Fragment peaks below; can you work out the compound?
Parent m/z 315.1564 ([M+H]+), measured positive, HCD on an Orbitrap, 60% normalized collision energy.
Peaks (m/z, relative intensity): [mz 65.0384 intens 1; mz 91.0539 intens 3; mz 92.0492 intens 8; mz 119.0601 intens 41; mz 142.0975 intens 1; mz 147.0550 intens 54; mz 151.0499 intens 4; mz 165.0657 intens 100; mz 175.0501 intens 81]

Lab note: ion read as [M+H]+, so M = 315.1564 - 1.0073 = 314.1491 Da.
Q: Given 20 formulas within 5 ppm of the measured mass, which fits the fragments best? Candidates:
C15H18N6O2 0.0 ppm, 100%
C10H19ClN10 +2.7 ppm, 81%
C12H19FN6O3 -3.6 ppm, 72%
C14H22N2O6 +4.3 ppm, 54%
Of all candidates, C15H18N6O2 explains the product ions best (0.0 ppm, RDBE 10).
Interpreting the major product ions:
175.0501 C9H7N2O2+, loss of C6H12N4
147.0550 C8H7N2O+, loss of C7H12N4O
119.0601 C7H7N2+, loss of C8H12N4O2
The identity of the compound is c1c(C(=O)NCc2nc(C(C)C)n[nH]2)ccc2[nH]c(=O)n(C)c12, formula C15H18N6O2.
